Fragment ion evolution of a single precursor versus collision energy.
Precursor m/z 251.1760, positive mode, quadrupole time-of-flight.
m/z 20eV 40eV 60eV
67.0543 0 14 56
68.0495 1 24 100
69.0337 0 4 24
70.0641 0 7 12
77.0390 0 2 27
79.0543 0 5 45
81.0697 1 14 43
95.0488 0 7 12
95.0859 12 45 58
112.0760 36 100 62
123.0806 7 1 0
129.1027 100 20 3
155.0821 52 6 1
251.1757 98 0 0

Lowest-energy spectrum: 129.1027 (C6H13N2O+) on top. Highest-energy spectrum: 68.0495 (C4H6N+) on top.
adduct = [M+H-H2O]+
fragments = 155.0821 C7H11N2O2+; 129.1027 C6H13N2O+; 112.0760 C6H10NO+; 95.0859 C7H11+; 95.0488 C6H7O+; 81.0697 C6H9+; 79.0543 C6H7+; 77.0390 C6H5+
formula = C14H24N2O3
smiles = NC(=O)CC1CCN(C(=O)CC2(O)CCCCC2)C1
